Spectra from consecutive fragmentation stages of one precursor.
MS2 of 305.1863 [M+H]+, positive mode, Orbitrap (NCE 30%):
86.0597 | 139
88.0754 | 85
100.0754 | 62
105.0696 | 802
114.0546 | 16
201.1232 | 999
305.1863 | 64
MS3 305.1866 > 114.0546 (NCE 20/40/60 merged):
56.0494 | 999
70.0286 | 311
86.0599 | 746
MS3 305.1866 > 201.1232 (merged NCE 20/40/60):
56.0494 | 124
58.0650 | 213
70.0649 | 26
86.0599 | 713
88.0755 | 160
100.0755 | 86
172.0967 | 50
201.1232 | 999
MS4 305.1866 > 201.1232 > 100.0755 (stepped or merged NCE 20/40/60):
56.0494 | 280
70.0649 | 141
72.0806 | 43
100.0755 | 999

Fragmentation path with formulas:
C17H25N2O3+ -(C12H17NO)-> C5H8NO2+
C17H25N2O3+ -(C8H8)-> C9H17N2O3+ -(C4H7NO2)-> C5H10NO+
Q: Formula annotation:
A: C17H24N2O3
Q: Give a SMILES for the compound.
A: C1CN(C(=O)C2CN(C(C)c3ccccc3)CCO2)CCO1
